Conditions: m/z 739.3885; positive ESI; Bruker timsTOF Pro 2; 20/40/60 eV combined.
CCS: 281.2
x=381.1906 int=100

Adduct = [2M+Na]+
Formula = C19H26N4O3
Fragments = 381.1906 C19H26N4NaO3+
